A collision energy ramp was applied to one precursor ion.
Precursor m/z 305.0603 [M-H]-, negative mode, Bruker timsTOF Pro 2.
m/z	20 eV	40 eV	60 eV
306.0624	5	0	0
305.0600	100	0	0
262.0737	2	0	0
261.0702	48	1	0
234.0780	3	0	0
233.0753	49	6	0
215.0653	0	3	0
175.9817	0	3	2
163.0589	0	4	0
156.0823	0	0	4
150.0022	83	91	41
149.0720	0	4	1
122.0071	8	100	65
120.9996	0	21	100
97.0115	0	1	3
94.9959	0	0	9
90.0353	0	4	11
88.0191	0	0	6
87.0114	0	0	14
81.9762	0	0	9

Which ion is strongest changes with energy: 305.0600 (C14H13N2O4S-) at the low end, 120.9996 (C6H3NS-) at the high end.
Q: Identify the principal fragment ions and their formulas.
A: 261.0702 C13H13N2O2S-; 233.0753 C12H13N2OS-; 150.0022 C7H4NOS-; 122.0071 C6H4NS-; 120.9996 C6H3NS-; 90.0353 C6H4N-
Q: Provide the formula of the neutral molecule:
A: C14H14N2O4S
Q: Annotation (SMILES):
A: C1CCC(NC(=O)c2ncoc2-c2cccs2)(C(=O)O)C1
